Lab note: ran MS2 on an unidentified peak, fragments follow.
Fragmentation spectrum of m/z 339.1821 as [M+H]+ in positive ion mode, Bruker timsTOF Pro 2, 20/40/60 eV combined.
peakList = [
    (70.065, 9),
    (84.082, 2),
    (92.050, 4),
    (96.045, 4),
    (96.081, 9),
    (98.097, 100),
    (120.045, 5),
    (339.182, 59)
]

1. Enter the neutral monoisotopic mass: 338.1743
2. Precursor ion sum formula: C19H23N4O2+
3. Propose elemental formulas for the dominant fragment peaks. 120.045 C7H6NO+, 98.097 C6H12N+, 96.081 C6H10N+, 96.045 C5H6NO+, 92.050 C6H6N+, 70.065 C4H8N+
4. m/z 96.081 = C6H10N+
5. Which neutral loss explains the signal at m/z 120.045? C12H17N3O
6. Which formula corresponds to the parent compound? C19H22N4O2
7. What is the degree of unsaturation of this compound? 11
8. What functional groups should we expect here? amide, tertiary amine, benzene ring, pyridine, piperidine
9. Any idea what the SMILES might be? CN1CCCCC1C(=O)Nc1cccc(C(=O)Nc2ccccn2)c1
